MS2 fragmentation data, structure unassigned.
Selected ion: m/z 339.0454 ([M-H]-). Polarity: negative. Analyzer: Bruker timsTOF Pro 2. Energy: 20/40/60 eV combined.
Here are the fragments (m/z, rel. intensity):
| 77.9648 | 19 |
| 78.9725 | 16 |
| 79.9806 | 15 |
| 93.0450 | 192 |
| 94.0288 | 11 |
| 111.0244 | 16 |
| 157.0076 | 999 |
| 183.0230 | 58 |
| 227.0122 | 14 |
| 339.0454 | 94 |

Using [M-H]-, the arithmetic 339.0454 + 1.0073 gives 340.0527 Da for M.
Only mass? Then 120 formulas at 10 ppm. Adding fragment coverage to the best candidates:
C12H15F3N2O2S2 -0.1 ppm, 99%
C16H10FN4O2P +0.4 ppm, 99%
C10H12N8O2S2 +0.6 ppm, 100%
C14H13FN2O5S -0.7 ppm, 100%
C17H12N2O4S +2.6 ppm, 100%
No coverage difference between C14H13FN2O5S and C10H12N8O2S2 was observed; formula = C14H13FN2O5S (-0.7 ppm, RDBE 9).
Main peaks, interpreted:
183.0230 C7H7N2O2S-, loss of C7H5FO3
157.0076 C5H5N2O2S-, loss of C9H7FO3
For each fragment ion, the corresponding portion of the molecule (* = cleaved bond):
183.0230 *C(*)CNS(=O)(=O)c1cccnc1
157.0076 *NS(=O)(=O)c1cccnc1
Answer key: 2-(4-fluorophenoxy)-3-(pyridine-3-sulfonamido)propanoic acid (C14H13FN2O5S); SMILES O=C(O)C(CNS(=O)(=O)c1cccnc1)Oc1ccc(F)cc1
Stereo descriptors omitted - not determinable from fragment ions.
